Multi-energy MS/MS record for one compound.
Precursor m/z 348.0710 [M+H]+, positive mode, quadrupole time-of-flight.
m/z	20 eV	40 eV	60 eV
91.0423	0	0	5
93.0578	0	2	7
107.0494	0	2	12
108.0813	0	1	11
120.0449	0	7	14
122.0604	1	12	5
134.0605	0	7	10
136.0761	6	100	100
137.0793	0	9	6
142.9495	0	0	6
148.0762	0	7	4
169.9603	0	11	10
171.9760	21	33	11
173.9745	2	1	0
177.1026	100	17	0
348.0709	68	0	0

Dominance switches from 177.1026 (C10H13N2O+) to 136.0761 (C8H10NO+) across the collision energy range.
- Top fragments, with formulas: 177.1026 C10H13N2O+; 171.9760 C6H7BrN+; 169.9603 C6H5BrN+; 136.0761 C8H10NO+; 134.0605 C8H8NO+; 122.0604 C7H8NO+; 120.0449 C7H6NO+; 108.0813 C7H10N+
- What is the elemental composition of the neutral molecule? C16H18BrN3O
- SMILES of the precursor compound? c1ccc(N2CCN(Cc3cncc(Br)c3)CC2)c(O)c1
